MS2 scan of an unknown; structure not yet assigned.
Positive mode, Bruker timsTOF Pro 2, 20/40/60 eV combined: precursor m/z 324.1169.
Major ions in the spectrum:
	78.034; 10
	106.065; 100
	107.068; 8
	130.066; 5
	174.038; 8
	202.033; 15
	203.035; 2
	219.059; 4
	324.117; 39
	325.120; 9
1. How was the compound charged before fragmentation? [M+H]+
2. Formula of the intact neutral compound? C18H17N3OS
3. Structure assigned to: 2-(4-methylphenyl)-N-[2-(pyridin-2-yl)ethyl]-1,3-thiazole-4-carboxamide
4. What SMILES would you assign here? c1(C(=O)NCCc2ccccn2)csc(-c2ccc(C)cc2)n1
